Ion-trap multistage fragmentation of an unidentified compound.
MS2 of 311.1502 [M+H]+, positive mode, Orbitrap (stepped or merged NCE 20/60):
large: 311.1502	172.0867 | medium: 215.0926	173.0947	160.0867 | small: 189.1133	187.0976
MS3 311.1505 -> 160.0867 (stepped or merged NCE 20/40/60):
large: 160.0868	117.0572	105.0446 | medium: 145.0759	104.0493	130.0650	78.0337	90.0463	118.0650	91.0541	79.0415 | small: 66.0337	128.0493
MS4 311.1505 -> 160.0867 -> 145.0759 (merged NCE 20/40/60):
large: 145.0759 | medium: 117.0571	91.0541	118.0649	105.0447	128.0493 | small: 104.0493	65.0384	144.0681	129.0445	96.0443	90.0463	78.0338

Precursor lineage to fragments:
C17H19N4O2+ -(C8H9NO2)-> C9H10N3+ -(HN)-> C9H9N2+
{"formula": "C17H18N4O2", "smiles": "Cc1cc(C(=O)NCc2cc(-c3ccncc3)nn2C)c(C)o1"}
